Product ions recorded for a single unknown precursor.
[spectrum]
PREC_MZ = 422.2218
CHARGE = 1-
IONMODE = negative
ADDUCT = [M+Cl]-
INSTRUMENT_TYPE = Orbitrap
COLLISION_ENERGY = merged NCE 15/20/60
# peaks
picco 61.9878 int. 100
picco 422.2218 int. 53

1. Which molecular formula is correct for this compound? C22H33N3O3
2. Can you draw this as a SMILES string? CC1OCC(=O)N(Cc2ccccc2)C1C(=O)NC1CC(C)(C)NC(C)(C)C1
